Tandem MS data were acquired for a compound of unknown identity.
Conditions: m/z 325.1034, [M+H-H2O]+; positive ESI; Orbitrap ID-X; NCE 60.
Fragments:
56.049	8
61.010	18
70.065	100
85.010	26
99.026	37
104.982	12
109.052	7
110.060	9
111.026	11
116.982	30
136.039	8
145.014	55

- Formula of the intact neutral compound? C15H22N2O3S2
- What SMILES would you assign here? CCOc1ccccc1NC(=O)NCC1(O)CSCCSC1
